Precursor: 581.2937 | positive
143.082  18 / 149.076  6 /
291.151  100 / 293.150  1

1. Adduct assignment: [2M+H]+
2. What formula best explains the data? C16H19FN2O2
3. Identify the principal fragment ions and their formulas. 149.076 C10H10F+, 143.082 C6H11N2O2+
4. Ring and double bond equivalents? 8
5. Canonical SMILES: O=C1CCCC(C(=O)NC2CCCc3cc(F)ccc32)N1
6. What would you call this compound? (2R)-N-[(1S)-6-fluoro-1,2,3,4-tetrahydronaphthalen-1-yl]-6-oxopiperidine-2-carboxamide
7. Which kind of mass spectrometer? Bruker timsTOF Pro 2
8. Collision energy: 20 eV
9. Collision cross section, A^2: 229.7
